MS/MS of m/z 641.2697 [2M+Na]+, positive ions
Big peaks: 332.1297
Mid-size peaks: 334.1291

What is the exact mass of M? 309.1399
What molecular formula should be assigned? C16H23NO3S
MS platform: Bruker timsTOF Pro 2
Energy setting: 20/40/60 eV combined
Collision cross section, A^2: 242.0
